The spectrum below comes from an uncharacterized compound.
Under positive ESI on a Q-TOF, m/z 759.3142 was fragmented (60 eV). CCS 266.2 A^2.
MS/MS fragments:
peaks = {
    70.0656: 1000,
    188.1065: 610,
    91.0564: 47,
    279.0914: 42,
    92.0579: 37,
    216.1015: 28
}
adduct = [2M+H]+
neutral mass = 379.1532
precursor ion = C42H43N6O8+
fragments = 188.1065 C12H14NO+; 70.0656 C4H8N+
formula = C21H21N3O4
rdbe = 13
groups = amide; benzene ring; pyrrolidine
smiles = o1c(=O)n(C)c2ccc(NC(=O)C3CCCN3C(=O)Cc3ccccc3)cc12
name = N-(3-methyl-2-oxo-2,3-dihydro-1,3-benzoxazol-6-yl)-1-(2-phenylacetyl)pyrrolidine-2-carboxamide
